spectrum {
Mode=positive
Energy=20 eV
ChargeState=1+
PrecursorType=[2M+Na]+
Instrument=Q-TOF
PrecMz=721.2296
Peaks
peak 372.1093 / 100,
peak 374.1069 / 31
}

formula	C17H20ClN3O3
precursor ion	C34H40Cl2N6NaO6+
